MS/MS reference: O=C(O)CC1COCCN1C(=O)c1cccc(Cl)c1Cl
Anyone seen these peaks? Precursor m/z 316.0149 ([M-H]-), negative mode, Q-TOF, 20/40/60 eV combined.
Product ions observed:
peak_mz,Int.,label
72.9930,5,
111.0352,25,
133.0412,12,
144.9616,85,C6H3Cl2-
272.0260,100,C12H12Cl2NO2-
316.0153,16,C13H12Cl2NO4-
Collision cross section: 185.7
